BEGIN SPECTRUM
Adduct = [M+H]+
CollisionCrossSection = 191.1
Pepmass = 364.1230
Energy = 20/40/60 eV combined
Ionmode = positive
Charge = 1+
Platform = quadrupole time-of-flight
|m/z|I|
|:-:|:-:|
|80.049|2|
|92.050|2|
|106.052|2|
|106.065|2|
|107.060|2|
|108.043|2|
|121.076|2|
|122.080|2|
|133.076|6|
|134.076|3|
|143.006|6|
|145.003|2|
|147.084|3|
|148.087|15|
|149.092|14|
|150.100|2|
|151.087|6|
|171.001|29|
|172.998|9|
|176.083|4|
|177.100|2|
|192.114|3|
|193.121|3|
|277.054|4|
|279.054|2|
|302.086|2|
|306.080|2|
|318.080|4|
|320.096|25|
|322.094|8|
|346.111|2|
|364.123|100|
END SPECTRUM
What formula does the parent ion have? C18H20ClFN3O2+. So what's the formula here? C18H19ClFN3O2. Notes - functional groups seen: amide, aniline nitrogen, benzene ring, pyridine, morpholine, aryl fluoride, aryl chloride. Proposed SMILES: Cc1ccc(C(=O)Nc2ccc(N3CCOCC3)nc2C)c(F)c1Cl.
